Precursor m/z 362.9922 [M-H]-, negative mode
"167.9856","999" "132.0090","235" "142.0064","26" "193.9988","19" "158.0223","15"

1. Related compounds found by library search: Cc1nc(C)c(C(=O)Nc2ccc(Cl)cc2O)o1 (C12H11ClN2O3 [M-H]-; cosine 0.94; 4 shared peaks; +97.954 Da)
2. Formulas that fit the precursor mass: C14H9Cl2F3N2O2 (+0.4 ppm), C12H10F2N2O5S2 (-1.2 ppm), C14H11ClF2O5S (+3.0 ppm); 87 CHNOPSFCl formulas within 5 ppm
3. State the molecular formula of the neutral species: C14H9Cl2F3N2O2
4. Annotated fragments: 167.9856 C7H3ClNO2-, 132.0090 C7H2NO2-
5. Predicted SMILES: O=C(Nc1cc(Cl)ccc1O)Nc1cc(C(F)(F)F)ccc1Cl
6. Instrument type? Orbitrap ID-X
7. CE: merged NCE 15/20/60
